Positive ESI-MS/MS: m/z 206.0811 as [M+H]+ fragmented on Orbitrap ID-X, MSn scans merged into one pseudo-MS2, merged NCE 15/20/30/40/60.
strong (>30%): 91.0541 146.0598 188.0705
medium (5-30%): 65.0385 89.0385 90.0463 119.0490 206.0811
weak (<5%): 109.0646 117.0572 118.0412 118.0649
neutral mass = 205.0739
formula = C11H11NO3
precursor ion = C11H12NO3+
rdbe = 7
smiles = O=C(O)CCN1Cc2ccccc2C1=O
